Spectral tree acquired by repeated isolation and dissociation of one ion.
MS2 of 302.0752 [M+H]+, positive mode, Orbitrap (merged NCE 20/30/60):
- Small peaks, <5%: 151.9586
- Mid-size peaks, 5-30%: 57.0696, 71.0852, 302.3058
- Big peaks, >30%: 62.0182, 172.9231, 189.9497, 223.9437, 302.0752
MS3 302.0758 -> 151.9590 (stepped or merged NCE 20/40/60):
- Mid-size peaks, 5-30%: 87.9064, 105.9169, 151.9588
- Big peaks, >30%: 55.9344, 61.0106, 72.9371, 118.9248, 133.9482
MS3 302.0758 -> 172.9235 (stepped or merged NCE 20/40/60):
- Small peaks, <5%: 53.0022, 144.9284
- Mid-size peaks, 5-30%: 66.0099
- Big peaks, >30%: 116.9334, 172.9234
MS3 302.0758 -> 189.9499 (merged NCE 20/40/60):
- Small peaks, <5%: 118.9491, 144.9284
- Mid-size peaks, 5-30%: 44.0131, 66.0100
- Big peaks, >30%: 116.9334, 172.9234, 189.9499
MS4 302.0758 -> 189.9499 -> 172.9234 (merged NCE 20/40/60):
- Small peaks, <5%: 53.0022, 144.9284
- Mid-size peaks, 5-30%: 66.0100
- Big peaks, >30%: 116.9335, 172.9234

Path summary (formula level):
C13H21BrNO2+ -(C8H19N)-> C5H2BrO2+
C13H21BrNO2+ -(C8H16)-> C5H5BrNO2+ -(H3N)-> C5H2BrO2+
{"formula": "C13H20BrNO2", "smiles": "C(CC(C)C)CC(C)NC(=O)c1ccc(Br)o1"}
